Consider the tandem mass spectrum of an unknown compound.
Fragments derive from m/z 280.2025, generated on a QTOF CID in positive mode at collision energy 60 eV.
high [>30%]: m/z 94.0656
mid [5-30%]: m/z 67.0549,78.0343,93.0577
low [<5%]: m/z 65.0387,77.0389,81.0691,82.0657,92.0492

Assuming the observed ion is [M+H]+, M is 280.2025 - 1.0073 = 279.1952 Da.
Candidate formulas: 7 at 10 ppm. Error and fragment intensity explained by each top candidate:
C8H25N9S -0.5 ppm, 6%
C15H25N3O2 +2.0 ppm, 100%
C8H22FN9O +7.5 ppm, 15%
We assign C15H25N3O2, which fits the MS/MS peaks best (+2.0 ppm; RDBE = 5).
Major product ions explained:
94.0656 C6H8N+, loss of C9H18N2O2
93.0577 C6H7N+, loss of C9H19N2O2
78.0343 C5H4N+, loss of C10H22N2O2
67.0549 C5H7+, loss of C10H19N3O2
Substructures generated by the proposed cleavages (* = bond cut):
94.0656 *Cc1ccn(C)c1
93.0577 *Cc1ccn(C)c1
78.0343 *c1ccn(C)c1
Conclusion: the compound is CC(C)C1OCCC1CNC(=O)NCc1ccn(C)c1, formula C15H25N3O2.
